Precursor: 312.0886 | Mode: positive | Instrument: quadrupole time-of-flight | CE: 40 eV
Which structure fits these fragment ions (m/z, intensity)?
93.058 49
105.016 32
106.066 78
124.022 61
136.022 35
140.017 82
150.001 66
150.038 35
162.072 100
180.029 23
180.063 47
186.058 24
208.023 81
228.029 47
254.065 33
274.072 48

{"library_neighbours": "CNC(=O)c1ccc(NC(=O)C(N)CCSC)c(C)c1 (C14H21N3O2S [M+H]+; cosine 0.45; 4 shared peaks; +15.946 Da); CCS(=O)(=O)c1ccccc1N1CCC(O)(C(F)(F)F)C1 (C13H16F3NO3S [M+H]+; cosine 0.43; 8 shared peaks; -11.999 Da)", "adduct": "[M+H]+", "formula": "C12H16F3NO3S", "smiles": "CCS(=O)(=O)c1ccccc1NCC(C)(O)C(F)(F)F"}
